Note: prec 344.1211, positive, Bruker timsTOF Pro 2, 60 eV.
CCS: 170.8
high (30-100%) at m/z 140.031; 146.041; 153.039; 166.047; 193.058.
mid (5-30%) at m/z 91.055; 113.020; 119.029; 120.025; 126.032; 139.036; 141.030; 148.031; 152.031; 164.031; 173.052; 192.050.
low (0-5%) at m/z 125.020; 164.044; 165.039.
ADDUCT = [M+H]+
NEUTRAL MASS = 343.1132
PRECURSOR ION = C18H16F2N3O2+
FRAGMENTS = 193.058 C10H7F2N2+; 192.050 C10H6F2N2+; 164.031 C9H4F2N+; 113.020 C6H3F2+; 91.055 C7H7+
DIAGNOSTIC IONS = 91.055 = benzyl/tropylium
FORMULA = C18H15F2N3O2
RDBE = 12
GROUPS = amide; benzene ring; pyrazole; aryl fluoride
NAME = 2-(3-{[1-(2,4-difluorophenyl)-1H-pyrazol-3-yl]methoxy}phenyl)acetamide
SMILES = c1(COc2cccc(CC(N)=O)c2)ccn(-c2ccc(F)cc2F)n1
